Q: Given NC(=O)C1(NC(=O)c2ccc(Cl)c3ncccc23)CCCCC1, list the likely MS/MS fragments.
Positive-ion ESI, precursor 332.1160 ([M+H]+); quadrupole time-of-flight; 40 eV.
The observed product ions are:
tall (>30%) at m/z 287.095.
medium (5-30%) at m/z 163.019 / 207.033 / 257.083 / 259.098.
short (<5%) at m/z 190.006 / 192.021 / 251.116 / 270.068.
Collision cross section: 178.1
